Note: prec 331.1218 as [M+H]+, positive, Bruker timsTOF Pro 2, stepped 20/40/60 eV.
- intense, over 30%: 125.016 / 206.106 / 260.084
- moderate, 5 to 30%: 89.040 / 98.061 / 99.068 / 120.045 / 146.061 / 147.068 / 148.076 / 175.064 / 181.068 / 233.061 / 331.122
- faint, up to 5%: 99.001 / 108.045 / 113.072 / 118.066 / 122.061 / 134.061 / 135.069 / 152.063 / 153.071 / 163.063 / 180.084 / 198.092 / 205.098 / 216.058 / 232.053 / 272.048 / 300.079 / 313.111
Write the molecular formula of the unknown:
C18H19ClN2O2
Any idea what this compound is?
3-({2-[(3-chlorophenyl)methoxy]phenyl}amino)-1-methylpyrrolidin-2-one
Inferred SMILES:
CN1CCC(Nc2ccccc2OCc2cccc(Cl)c2)C1=O
